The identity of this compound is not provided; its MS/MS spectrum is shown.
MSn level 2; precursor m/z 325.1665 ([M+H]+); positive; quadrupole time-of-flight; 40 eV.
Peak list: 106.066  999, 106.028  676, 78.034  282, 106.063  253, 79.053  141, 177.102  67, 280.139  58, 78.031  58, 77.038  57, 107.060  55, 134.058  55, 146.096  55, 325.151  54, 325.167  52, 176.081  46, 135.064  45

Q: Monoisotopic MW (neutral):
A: 324.1586
Q: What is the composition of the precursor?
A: C18H21N4O2+
Q: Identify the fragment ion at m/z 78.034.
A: C5H4N+
Q: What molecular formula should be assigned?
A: C18H20N4O2
Q: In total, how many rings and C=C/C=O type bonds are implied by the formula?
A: 11
Q: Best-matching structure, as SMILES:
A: CCc1ccnc(C(=O)N2CCN(C(=O)c3cccnc3)CC2)c1
